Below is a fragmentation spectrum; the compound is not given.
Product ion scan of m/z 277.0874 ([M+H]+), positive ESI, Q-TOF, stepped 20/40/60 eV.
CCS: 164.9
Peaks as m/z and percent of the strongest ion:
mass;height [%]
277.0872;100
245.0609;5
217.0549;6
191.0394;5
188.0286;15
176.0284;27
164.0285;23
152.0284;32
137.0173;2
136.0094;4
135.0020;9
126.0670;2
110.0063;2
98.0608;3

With [M+H]+ as the ion type, we get M = 277.0874 - 1.0073 = 276.0801.
My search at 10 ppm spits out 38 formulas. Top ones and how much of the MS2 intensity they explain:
C6H15F2N4O4P +0.8 ppm, 96%
C11H12N6OS +2.9 ppm, 100%
C12H14F2O5 -2.9 ppm, 72%
C10H14ClFN4O2 +4.3 ppm, 69%
C8H10F2N6O3 +6.8 ppm, 83%
Record: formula C11H12N6OS; mass accuracy +2.9 ppm; RDBE 9; chosen by fragment support.
Which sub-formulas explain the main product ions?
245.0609 C10H9N6S+, loss of methanol (CH4O)
164.0285 C7H6N3S+, loss of C4H7N3O
152.0284 C6H6N3S+, loss of C5H7N3O
136.0094 C6H4N2S+, loss of C5H9N4O
135.0020 C6H3N2S+, loss of C5H10N4O
Likely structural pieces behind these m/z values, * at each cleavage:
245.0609 *Cc1nnc(CNc2ncnc3sccc23)[nH]1
164.0285 *CNc1ncnc2sccc12
152.0284 *Nc1ncnc2sccc12
136.0094 *c1ncnc2sccc12
Assigned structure COCc1nnc(CNc2ncnc3sccc23)[nH]1; molecular formula C11H12N6OS.
